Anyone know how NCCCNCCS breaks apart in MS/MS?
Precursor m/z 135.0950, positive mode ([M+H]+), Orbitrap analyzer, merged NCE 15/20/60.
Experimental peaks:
#mz, int, annotation
44.9794, 7, CHS+
47.9902, 3, 
62.0058, 22, 
73.0105, 13, C3H5S+
90.0370, 100, C3H8NS+
135.0952, 3, C5H15N2S+
